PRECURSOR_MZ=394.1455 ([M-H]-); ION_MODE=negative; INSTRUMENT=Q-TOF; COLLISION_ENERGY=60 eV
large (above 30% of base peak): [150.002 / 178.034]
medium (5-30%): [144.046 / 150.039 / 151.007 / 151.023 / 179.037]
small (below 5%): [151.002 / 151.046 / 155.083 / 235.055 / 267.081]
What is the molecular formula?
C18H25N3O5S
Fragment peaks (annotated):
178.034 C9H8NOS-, 151.023 C8H7OS-, 150.039 C8H8NS-, 150.002 C7H4NOS-
Candidate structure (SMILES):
COC(=O)c1c(NC(=O)CN2CCC(O)(C(N)=O)CC2)sc2c1CCCC2
